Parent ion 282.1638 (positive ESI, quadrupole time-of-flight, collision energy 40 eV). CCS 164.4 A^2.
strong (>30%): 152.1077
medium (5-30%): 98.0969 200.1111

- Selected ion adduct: [M+H]+
- What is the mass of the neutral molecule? 281.1562
- Formulas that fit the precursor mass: C14H23N3OS (+1.2 ppm), C13H28ClNOS (-5.3 ppm), C7H20FN9S (+6.7 ppm), C15H24NO2P (+7.3 ppm), C16H21F2NO (-9.2 ppm); 15 CHNOPSFCl formulas within 10 ppm
- Suggest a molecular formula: C14H23N3OS
- Inferred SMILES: C1(Cn2cc(C)cn2)CCCCN1C(=O)CCSC
